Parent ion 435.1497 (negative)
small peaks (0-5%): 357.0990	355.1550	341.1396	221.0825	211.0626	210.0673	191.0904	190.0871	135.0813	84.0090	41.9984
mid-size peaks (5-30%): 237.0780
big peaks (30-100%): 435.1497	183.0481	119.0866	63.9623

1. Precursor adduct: [M-H]-
2. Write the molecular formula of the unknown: C23H24N4O3S
3. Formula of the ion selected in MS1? C23H23N4O3S-
4. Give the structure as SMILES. c1cc(OC)nn2cc(-c3ccc(C)c(NS(=O)(=O)c4cc(C)c(C)cc4C)c3)nc12
5. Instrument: Orbitrap ID-X, MSn scans merged into one pseudo-MS2
6. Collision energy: NCE 20/40/45/60 merged
